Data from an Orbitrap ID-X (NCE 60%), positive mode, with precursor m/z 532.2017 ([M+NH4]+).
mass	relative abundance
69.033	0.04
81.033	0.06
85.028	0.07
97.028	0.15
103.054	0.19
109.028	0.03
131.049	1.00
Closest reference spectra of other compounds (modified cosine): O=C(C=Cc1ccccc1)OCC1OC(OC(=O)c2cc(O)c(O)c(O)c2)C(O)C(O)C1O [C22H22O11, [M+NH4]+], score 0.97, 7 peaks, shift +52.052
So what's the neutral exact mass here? 514.1686
Candidate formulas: C23H30O13 (-1.5 ppm), C15H31ClN10O4S2 (+3.7 ppm), C17H31F4N2O9P (-4.8 ppm), C16H30ClF3N4O9 (+4.9 ppm); 234 CHNOPSFCl formulas within 5 ppm
Elemental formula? C23H30O13
Major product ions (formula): 131.049 C9H7O+; 103.054 C8H7+; 97.028 C5H5O2+
Class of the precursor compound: Cinnamic acids and derivatives / Cinnamic acid esters
Which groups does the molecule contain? ester; alcohol; glycoside; benzene ring
Predicted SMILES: CC(=O)OC1C(CO)OC(CO)(OC2OC(COC(=O)C=Cc3ccccc3)C(O)C(O)C2O)C1O
